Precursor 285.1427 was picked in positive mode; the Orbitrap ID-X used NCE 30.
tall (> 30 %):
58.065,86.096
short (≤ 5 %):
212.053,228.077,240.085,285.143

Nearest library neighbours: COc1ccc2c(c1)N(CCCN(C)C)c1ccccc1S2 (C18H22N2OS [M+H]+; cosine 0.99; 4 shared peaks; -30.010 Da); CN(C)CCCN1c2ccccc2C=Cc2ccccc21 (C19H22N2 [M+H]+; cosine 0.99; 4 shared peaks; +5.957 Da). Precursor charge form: [M+H]+. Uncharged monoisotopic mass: 284.1347. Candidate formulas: C17H20N2S (+2.5 ppm), C7H18F2N8S (+3.9 ppm), C16H25ClS (-4.0 ppm); 12 CHNOPSFCl formulas within 5 ppm. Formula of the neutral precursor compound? C17H20N2S. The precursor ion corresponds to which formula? C17H21N2S+. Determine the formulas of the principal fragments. 212.053 C13H10NS+, 86.096 C5H12N+, 58.065 C3H8N+. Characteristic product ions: 58.065 = dimethyliminium. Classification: Benzothiazines / Phenothiazines. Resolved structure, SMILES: CN(C)CCCN1c2ccccc2Sc2ccccc21. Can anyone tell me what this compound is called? promazine.
